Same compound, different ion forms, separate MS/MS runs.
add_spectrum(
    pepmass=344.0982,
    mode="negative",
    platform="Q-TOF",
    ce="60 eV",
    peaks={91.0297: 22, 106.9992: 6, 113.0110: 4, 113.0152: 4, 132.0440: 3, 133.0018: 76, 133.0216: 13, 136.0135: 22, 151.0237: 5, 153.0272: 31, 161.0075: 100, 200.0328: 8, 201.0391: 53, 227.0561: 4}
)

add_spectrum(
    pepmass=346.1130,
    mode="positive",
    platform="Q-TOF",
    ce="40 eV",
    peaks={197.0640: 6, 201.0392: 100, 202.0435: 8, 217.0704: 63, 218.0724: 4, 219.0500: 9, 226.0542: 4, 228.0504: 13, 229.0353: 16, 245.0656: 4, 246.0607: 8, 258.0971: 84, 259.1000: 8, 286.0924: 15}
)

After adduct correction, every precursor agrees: 345.1055 from 344.0982 as [M-H]-, 345.1057 from 346.1130 as [M+H]+.
Q: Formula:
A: C13H14F3N5O3
Q: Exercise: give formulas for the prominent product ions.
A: from the [M-H]- precursor, 201.0391 C7H4F3N4-
Q: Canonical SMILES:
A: C(F)(F)(F)c1nc2nc(C)cc(C(=O)NC(C)(C)C(=O)OC)n2n1
